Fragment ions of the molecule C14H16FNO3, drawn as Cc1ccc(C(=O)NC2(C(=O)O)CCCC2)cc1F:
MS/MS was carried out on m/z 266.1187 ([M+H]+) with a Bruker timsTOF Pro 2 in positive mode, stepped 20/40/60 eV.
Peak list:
83.030|0.13
84.082|0.04
109.045|0.46
137.040|1.00
220.114|0.33
Ion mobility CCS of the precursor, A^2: 228.2
